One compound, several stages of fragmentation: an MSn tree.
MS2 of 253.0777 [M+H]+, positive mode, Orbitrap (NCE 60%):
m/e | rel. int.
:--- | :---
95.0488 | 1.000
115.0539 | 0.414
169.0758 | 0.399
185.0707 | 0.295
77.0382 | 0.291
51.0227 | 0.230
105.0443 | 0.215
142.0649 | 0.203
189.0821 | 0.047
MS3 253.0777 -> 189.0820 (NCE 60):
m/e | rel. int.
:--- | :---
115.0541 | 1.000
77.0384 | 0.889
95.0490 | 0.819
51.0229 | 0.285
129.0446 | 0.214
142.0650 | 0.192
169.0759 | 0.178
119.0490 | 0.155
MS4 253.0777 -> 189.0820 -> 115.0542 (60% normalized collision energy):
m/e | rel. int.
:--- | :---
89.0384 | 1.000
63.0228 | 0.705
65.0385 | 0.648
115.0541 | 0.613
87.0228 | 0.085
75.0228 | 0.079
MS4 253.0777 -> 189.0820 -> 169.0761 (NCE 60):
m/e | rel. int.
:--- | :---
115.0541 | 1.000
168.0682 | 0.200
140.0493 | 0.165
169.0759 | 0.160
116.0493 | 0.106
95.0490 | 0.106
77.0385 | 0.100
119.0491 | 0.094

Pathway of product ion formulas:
C12H11F2N2O2+ -(CHFO2)-> C11H10FN2+ -(FH)-> C11H9N2+
- Best-fit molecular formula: C12H10F2N2O2
- Connectivity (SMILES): Cc1nn(-c2ccccc2)c(C(F)F)c1C(=O)O
